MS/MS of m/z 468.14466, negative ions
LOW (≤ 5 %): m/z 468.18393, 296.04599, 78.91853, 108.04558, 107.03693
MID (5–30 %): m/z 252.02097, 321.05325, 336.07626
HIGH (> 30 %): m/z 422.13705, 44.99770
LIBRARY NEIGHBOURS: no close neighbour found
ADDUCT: [M+HCOO]-
NEUTRAL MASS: 423.1462
FORMULA: C22H22ClN5O2
PRECURSOR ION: C23H23ClN5O4-
FRAGMENTS: 422.13705 C22H21ClN5O2-; 108.04558 C6H6NO-
CLASS: Organoheterocyclic compounds > Benzodiazepines > 1,4-benzodiazepines
SMILES: Cc1nnc2n1-c1ccc(OC)cc1C(c1ccc(Cl)cc1)=NC2CC(=O)NCC
INSTRUMENT: Orbitrap ID-X
COLLISION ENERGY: stepped or merged NCE 15/20/60
